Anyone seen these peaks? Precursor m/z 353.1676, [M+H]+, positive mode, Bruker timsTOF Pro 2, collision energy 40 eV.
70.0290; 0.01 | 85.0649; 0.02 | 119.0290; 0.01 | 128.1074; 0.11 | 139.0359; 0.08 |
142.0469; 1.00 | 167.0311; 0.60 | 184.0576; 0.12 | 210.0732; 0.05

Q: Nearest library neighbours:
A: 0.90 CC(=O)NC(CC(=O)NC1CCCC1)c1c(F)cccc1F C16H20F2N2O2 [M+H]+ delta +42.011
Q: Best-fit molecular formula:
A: C18H22F2N2O3
Q: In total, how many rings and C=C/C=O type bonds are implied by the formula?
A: 8
Q: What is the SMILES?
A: CC(=O)NC(CC(=O)N1CCOCC12CCC2)c1ccc(F)cc1F
Q: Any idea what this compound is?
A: N-[1-(2,4-difluorophenyl)-3-{8-oxa-5-azaspiro[3.5]nonan-5-yl}-3-oxopropyl]acetamide
